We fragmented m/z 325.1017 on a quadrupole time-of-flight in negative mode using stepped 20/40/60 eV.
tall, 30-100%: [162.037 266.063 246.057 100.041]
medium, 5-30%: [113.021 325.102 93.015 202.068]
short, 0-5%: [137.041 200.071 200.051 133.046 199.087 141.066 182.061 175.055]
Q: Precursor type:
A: [M-H]-
Q: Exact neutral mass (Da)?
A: 326.1078
Q: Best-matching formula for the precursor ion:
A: C15H15F2N2O4-
Q: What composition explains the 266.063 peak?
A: C13H10F2NO3-
Q: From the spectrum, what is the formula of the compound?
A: C15H16F2N2O4
Q: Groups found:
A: carboxylic acid; amide; benzene ring; aryl fluoride
Q: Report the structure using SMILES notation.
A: CC(=O)NC(CC(=O)NC1(C(=O)O)CC1)c1c(F)cccc1F
